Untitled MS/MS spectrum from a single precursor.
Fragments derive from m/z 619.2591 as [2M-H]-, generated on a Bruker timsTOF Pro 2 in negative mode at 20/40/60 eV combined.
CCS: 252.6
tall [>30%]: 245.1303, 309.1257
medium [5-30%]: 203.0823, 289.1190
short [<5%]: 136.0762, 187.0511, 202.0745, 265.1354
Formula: C15H19FN2O4
Structural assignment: C(=O)(c1ccc(OC(C)C)nc1)N1CC(F)CC1CC(=O)O
